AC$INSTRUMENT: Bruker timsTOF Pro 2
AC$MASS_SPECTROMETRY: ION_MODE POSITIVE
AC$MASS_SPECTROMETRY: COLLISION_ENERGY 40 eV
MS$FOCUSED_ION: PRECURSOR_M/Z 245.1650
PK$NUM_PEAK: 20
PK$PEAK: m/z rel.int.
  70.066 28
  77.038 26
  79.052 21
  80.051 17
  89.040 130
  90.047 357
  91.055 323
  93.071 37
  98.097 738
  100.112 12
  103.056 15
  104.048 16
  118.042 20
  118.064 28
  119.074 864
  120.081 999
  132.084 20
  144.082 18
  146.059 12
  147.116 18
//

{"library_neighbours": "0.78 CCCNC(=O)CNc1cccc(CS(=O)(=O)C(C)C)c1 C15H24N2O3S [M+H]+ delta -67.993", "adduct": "[M+H-H2O]+", "candidate_formulas": "C15H22N2O2 (+0.6 ppm), C8H22N8S (-2.0 ppm), C14H27ClO2 (-6.4 ppm); 8 CHNOPSFCl formulas within 10 ppm", "formula": "C15H22N2O2", "fragments": "120.081 C8H10N+, 119.074 C8H9N+, 98.097 C6H12N+, 93.071 C7H9+, 91.055 C7H7+, 90.047 C7H6+, 89.040 C7H5+", "smiles": "O=C(CNc1cccc(CO)c1)N1CCCCCC1"}
